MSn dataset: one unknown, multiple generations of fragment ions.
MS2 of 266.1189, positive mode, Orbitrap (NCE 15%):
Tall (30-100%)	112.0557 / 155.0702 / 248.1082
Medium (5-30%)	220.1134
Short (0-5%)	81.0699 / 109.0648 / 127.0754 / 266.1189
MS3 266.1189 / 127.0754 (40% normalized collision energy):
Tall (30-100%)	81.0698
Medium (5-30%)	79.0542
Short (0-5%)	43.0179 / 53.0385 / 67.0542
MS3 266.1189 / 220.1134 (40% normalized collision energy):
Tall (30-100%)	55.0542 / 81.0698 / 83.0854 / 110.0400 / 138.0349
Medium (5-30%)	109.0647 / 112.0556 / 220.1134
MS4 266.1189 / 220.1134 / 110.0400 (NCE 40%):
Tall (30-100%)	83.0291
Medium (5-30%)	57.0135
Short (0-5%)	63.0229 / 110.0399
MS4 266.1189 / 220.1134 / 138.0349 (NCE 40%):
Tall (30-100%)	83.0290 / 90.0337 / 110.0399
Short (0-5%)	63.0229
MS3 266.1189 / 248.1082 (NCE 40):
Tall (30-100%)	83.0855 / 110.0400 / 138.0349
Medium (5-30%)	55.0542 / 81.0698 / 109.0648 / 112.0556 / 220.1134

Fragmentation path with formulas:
C14H17FNO3+, minus C7H6FNO gives C7H11O2+
C14H17FNO3+, minus CH2O2 gives C13H15FNO+, minus C7H10O gives C6H5FN+
C14H17FNO3+, minus CH2O2 gives C13H15FNO+, minus C6H10 gives C7H5FNO+
C14H17FNO3+, minus H2O gives C14H15FNO2+
Which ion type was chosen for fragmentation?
[M+H]+
Write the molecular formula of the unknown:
C14H16FNO3
Structural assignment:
O=C(O)C1CCCCC1C(=O)Nc1ccccc1F
